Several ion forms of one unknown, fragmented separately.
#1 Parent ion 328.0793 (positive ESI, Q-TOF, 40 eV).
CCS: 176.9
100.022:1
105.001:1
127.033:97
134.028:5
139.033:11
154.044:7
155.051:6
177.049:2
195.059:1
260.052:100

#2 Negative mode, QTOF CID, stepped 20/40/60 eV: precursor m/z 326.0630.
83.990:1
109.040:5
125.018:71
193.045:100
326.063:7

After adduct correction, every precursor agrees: 327.0720 from 328.0793 as [M+H]+, 327.0703 from 326.0630 as [M-H]-.
Identify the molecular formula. C13H17N3O3S2. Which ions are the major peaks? from the [M-H]- precursor, 193.045 C9H9N2OS-, 125.018 C5H5N2S-. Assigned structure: O=C(Nc1nc2c(s1)CN(S(=O)(=O)C1CC1)CC2)C1CC1.
